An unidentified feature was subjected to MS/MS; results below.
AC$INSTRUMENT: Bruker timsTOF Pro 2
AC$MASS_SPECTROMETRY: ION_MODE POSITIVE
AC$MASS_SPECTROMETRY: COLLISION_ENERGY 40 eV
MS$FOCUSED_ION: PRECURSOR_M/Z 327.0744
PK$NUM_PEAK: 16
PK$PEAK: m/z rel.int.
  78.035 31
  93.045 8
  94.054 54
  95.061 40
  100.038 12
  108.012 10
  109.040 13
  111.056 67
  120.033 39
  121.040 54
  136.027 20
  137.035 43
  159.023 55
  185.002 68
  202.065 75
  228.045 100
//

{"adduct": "[M+H]+", "fragments": "228.045 C8H10N3O3S+; 202.065 C7H12N3O2S+; 185.002 C6H5N2O3S+", "formula": "C10H13F3N4O3S", "smiles": "CN(C)S(=O)(=O)c1ccc(NC(=O)NCC(F)(F)F)nc1"}
